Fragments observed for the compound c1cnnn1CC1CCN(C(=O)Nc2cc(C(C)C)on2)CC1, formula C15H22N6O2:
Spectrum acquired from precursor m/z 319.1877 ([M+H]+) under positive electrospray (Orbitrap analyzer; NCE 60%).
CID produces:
98.0963=100 [C6H12N+]  97.0395=38 [C4H5N2O+]  153.0658=23 [C7H9N2O2+]  81.0698=9 [C6H9+]  44.0495=9 [C2H6N+]  69.9922=8  79.0541=7 [C6H7+]
